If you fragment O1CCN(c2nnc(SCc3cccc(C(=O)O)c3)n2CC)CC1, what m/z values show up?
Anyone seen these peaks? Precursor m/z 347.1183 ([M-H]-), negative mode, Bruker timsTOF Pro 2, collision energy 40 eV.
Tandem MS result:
90.048:5%|134.037:9%|143.016:4%|156.046:3%|181.110:6%|184.042:6%|213.081:100%
CCS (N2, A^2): 179.1
